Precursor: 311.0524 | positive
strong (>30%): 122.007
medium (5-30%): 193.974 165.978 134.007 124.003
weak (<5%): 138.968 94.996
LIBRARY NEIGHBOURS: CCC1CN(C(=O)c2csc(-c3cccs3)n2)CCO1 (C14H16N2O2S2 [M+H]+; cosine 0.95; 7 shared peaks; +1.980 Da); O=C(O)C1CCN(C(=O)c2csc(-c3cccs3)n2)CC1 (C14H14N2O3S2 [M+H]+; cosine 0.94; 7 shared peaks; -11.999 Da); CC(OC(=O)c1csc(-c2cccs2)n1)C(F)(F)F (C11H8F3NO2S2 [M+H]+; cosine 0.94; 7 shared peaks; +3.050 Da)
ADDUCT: [M+H]+
FORMULA: C13H14N2O3S2
RDBE: 8
SMILES: CCCN(CC(=O)O)C(=O)c1csc(-c2cccs2)n1
INSTRUMENT: Bruker timsTOF Pro 2
COLLISION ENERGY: 60 eV
CCS: 168.4
